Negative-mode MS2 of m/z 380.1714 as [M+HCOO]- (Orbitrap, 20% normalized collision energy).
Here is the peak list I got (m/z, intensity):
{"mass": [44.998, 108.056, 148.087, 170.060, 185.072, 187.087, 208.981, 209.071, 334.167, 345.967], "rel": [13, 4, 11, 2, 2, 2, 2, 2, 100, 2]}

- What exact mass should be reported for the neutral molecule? 335.1746
- Precursor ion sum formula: C20H22N5O3-
- What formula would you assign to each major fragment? 148.087 C8H10N3-, 108.056 C5H6N3-
- m/z 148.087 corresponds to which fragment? C8H10N3-
- Seeing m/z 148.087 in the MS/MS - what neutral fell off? C12H12N2O3
- Composition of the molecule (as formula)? C19H21N5O
- Rings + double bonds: 12
- Moieties: amide, benzene ring, indole
- Structural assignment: Cc1ccc(N2CC(N(C)C(=O)Cc3c[nH]c4ccccc34)C2)nn1
